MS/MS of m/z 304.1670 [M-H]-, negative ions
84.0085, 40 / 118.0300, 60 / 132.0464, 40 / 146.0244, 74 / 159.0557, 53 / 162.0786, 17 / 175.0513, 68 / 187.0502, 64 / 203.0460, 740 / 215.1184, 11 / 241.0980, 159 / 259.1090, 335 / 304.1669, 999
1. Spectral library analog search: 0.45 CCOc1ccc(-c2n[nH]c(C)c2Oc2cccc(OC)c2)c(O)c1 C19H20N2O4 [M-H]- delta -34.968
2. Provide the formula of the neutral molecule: C16H23N3O3
3. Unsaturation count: 7
4. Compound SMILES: CN(C)C(=O)Nc1cccc(C(=O)N2CC(O)C(C)(C)C2)c1
5. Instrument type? Bruker timsTOF Pro 2
6. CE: stepped 20/40/60 eV
7. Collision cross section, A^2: 175.4
